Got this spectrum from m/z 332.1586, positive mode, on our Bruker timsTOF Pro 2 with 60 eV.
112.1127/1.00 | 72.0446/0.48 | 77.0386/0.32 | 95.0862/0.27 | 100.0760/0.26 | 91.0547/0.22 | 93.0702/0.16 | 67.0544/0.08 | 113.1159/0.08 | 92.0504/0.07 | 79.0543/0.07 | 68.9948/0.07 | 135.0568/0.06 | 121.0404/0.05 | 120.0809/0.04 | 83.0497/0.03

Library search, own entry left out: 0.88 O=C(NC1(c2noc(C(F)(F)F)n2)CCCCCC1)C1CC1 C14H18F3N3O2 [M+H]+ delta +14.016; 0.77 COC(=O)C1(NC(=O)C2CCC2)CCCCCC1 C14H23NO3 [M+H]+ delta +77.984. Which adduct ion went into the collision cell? [M+H]+. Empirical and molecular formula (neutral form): C15H20F3N3O2. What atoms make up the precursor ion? C15H21F3N3O2+. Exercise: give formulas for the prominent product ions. 112.1127 C7H14N+; 100.0760 C5H10NO+; 95.0862 C7H11+; 91.0547 C7H7+; 72.0446 C3H6NO+. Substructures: amide, trifluoromethyl. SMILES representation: C1CC(C(=O)NC2(c3noc(C(F)(F)F)n3)CCCCCC2)C1.
